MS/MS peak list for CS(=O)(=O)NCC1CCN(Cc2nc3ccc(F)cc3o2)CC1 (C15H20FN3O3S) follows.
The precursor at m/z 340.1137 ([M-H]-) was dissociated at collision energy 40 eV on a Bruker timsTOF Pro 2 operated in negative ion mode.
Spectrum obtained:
+++ 30-100%: [136.0211 [C7H3FNO-]]
++ 5-30%: [116.0142 [C7H2NO-],93.9972 [CH4NO2S-]]
Ion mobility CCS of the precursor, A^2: 196.9
